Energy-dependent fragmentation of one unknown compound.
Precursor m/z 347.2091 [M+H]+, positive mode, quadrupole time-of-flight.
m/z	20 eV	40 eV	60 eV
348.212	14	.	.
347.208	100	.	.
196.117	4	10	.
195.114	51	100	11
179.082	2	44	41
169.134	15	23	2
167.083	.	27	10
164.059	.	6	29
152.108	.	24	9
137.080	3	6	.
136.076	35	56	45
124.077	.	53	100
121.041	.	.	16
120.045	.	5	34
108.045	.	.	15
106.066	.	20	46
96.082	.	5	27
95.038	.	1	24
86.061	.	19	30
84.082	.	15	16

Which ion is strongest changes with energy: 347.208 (C18H27N4O3+) at the low end, 124.077 (C7H10NO+) at the high end.
What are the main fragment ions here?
195.114 C10H15N2O2+; 179.082 C9H11N2O2+; 169.134 C9H17N2O+; 167.083 C8H11N2O2+; 164.059 C8H8N2O2+; 152.108 C9H14NO+; 136.076 C8H10NO+; 124.077 C7H10NO+
What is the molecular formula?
C18H26N4O3
Write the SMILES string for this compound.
COc1cnccc1C(C)NC(=O)N1CCC(N2CCCC2=O)CC1
